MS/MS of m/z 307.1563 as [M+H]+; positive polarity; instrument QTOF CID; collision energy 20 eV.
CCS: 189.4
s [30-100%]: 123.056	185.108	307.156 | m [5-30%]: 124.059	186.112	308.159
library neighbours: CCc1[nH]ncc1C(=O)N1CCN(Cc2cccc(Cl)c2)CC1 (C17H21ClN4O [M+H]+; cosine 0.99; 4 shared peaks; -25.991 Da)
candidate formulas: C18H18N4O (+3.1 ppm), C10H22F4N4S (-3.6 ppm), C17H22O5 (+7.5 ppm); 27 CHNOPSFCl formulas within 10 ppm
formula: C18H18N4O
groups: amide, benzene ring, pyridine, pyrazole
smiles: Cc1[nH]nc(C(=O)Nc2ccc(Cc3ccncc3)cc2)c1C
